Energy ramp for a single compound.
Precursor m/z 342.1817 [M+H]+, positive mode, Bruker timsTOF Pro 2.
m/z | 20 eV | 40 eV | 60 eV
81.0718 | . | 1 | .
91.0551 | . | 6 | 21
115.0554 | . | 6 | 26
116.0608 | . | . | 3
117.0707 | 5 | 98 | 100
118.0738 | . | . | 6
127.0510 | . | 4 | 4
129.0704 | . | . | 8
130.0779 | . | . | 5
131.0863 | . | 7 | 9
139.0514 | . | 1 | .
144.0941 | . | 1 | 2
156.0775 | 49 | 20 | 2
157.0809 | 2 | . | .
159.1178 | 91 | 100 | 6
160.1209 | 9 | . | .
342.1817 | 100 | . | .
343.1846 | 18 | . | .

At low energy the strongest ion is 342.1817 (C19H24N3O3+), but at high energy 117.0707 (C9H9+) outgrows it.
1. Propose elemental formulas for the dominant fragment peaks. 159.1178 C12H15+; 156.0775 C6H10N3O2+; 117.0707 C9H9+; 115.0554 C9H7+; 91.0551 C7H7+
2. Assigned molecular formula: C19H23N3O3
3. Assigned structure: CC1(C)CCC(C(=O)N2CCC3(C2)NC(=O)NC3=O)c2ccccc21
